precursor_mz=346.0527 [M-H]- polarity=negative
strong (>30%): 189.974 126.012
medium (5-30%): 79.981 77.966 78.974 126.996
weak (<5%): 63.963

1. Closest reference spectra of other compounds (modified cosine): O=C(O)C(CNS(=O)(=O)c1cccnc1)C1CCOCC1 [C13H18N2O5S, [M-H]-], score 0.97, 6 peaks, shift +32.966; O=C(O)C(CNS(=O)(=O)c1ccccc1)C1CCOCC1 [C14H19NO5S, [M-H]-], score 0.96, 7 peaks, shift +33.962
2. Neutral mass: 347.0594
3. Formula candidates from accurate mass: C14H18ClNO5S (+1.6 ppm), C23H9NO3 (+5.0 ppm), C12H17ClF3NO3S (+8.6 ppm), C18H18ClNS2 (+8.8 ppm); 104 CHNOPSFCl formulas within 10 ppm
4. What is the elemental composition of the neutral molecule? C14H18ClNO5S
5. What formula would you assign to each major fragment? 189.974 C6H5ClNO2S-; 79.981 H2NO2S-; 78.974 HNO2S-; 77.966 NO2S-
6. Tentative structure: O=C(O)C(CNS(=O)(=O)c1ccc(Cl)cc1)C1CCOCC1
7. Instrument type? Bruker timsTOF Pro 2
8. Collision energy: 60 eV
9. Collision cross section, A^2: 177.2
